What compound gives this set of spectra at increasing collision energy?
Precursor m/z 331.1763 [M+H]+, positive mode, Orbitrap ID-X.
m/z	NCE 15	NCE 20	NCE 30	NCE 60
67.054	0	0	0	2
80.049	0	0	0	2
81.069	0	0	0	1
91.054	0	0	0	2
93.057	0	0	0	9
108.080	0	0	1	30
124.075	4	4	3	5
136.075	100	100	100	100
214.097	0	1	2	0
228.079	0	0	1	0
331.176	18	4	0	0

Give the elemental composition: C17H22N4O3. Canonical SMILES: Cc1cc(C)c(CNC(=O)c2n[nH]c3c2CC(C)OC3C)c(=O)[nH]1.
